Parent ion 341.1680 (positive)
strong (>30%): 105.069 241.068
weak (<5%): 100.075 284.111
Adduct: [M+H]+
Candidate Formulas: C19H26ClFO2 (+0.6 ppm), C20H24N2OS (-0.6 ppm), C22H25ClO (+3.9 ppm), C10H25N6O5P (-4.9 ppm); 20 CHNOPSFCl formulas within 5 ppm
Formula: C20H24N2OS
Rdbe: 10
Smiles: Cc1cccc(COc2ccc(C(=S)N3CCN(C)CC3)cc2)c1
Name: 3-methylbenzyl 4-[(4-methyl-1-piperazinyl)carbothioyl]phenyl ether
Instrument: Orbitrap ID-X
Collision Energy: 30% (normalized)
